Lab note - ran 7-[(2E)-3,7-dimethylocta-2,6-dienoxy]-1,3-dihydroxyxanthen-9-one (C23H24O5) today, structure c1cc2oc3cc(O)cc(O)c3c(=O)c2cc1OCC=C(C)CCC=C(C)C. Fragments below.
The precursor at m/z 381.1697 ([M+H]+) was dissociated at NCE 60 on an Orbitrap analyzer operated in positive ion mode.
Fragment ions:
strong (>30%): 245.0446
medium (5-30%): 81.0696 95.0852 177.0548 199.0391 203.0340 221.0443 227.0342
weak (<5%): 67.0539 68.9968 69.0696 137.0231 171.0441 216.0421 217.0499 229.0502
